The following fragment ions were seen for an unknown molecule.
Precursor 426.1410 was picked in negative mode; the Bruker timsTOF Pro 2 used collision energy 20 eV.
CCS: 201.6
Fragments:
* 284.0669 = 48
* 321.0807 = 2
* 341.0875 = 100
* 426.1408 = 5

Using [M-H]-, the arithmetic 426.1410 + 1.0073 gives 427.1483 Da for M.
176 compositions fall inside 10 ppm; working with C21H22FN5O2S (+1.1 ppm; RDBE 13).
Given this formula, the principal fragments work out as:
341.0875 C17H14FN4OS-, loss of C4H7NO
284.0669 C15H11FN3S-, loss of C6H10N2O2
Assign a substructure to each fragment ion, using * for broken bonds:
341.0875 *NC(=O)CSc1nnc(-c2ccccc2F)n1-c1ccc(C)cc1
284.0669 *Sc1nnc(-c2ccccc2F)n1-c1ccc(C)cc1
The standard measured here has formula C21H22FN5O2S and structure Cc1ccc(-n2c(SCC(=O)NC(=O)NC(C)C)nnc2-c2ccccc2F)cc1.
